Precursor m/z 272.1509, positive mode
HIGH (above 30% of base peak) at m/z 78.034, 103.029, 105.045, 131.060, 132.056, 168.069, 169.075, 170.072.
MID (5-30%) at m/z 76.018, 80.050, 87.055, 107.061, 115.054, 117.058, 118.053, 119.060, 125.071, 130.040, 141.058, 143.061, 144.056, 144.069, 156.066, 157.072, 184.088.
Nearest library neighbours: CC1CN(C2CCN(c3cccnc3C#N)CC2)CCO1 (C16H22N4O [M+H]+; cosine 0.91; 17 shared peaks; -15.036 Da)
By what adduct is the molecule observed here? [M+H]+
Neutral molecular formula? C14H17N5O
Which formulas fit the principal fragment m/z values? 170.072 C10H8N3+; 168.069 C11H8N2+; 105.045 C6H5N2+; 103.029 C6H3N2+; 78.034 C5H4N+
In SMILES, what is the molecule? N#Cc1ncccc1N1CCC(N2CCNC2=O)CC1
Instrument: Bruker timsTOF Pro 2
CE: 60 eV
CCS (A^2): 157.7
